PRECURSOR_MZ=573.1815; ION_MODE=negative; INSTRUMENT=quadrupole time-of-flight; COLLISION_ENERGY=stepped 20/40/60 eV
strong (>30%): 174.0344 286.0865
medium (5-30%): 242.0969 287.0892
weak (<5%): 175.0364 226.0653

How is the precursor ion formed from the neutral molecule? [2M-H]-. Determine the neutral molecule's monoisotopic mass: 287.0940. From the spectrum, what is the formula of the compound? C11H17N3O4S. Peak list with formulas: 286.0865 C11H16N3O4S-, 242.0969 C10H16N3O2S-, 174.0344 C5H8N3O2S-. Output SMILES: Cc1nc(S(=O)(=O)NC2(CC(=O)O)CCC2)cn1C.
